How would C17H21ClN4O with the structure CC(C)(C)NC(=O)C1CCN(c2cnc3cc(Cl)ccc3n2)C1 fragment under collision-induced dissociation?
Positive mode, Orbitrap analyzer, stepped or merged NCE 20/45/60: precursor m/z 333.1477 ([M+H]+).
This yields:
m/z|norm. int.|Ion
57.070|15|C4H9+
163.006|2|C8H4ClN2+
165.021|2|C8H6ClN2+
181.016|4|
192.032|2|C9H7ClN3+
203.037|2|C11H8ClN2+
207.079|4|C13H9N3+
215.037|6|C12H8ClN2+
232.064|15|C12H11ClN3+
242.048|30|C13H9ClN3+
260.058|77|C13H11ClN3O+
277.085|20|C13H14ClN4O+
333.147|100|C17H22ClN4O+
